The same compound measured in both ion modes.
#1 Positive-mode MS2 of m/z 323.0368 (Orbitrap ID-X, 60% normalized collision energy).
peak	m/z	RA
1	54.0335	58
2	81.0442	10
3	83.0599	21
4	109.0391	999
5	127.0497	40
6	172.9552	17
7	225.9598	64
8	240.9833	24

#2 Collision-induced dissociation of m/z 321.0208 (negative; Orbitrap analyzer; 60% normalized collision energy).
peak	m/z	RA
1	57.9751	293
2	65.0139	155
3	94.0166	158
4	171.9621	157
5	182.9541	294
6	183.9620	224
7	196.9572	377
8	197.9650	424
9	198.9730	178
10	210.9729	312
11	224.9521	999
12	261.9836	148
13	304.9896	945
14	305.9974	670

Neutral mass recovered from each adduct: 322.0295 from 323.0368 as [M+H]+; 322.0281 from 321.0208 as [M-H]-.
Question: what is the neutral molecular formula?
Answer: C13H11ClN4O2S
Question: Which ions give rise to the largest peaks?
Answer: from the [M-H]- precursor, 305.9974 C12H7ClN4O2S-, 304.9896 C12H6ClN4O2S-, 224.9521 C8H2ClN2O2S-, 197.9650 C7H3ClN2OS-, 196.9572 C7H2ClN2OS-
Question: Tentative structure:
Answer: COc1ccc(Cl)c2sc(NC(=O)c3ccnn3C)nc12
